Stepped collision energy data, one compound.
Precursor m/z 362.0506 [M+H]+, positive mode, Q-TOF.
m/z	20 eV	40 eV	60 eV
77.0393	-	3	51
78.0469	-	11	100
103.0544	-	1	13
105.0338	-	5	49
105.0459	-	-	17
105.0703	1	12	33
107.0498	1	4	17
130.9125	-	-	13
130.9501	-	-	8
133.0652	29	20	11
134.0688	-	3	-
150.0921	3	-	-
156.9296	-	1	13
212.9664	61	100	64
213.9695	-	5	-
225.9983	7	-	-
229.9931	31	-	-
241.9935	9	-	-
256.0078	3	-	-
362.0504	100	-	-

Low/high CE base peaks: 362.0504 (C16H17BrN3O2+) / 78.0469 (C6H6+).
Question: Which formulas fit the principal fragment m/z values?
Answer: 229.9931 C7H9BrN3O+, 212.9664 C7H6BrN2O+, 133.0652 C9H9O+, 107.0498 C7H7O+, 105.0703 C8H9+, 105.0459 C6H5N2+, 105.0338 C7H5O+, 103.0544 C8H7+
Question: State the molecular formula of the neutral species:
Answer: C16H16BrN3O2
Question: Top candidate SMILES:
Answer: C(NC(=O)c1[nH]nc(C2CC2)c1Br)C1Cc2ccccc2O1
